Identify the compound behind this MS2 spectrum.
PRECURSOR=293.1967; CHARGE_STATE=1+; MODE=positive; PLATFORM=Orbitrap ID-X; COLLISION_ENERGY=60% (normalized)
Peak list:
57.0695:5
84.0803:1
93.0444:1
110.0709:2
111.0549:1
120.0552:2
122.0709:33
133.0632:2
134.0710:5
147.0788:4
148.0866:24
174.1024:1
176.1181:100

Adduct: [M+H]+
Formula: C15H24N4O2
Groups: aniline nitrogen; carbamate; pyridine; piperidine
Smiles: CC(C)(C)OC(=O)NC1CCCN(c2ncccc2N)C1
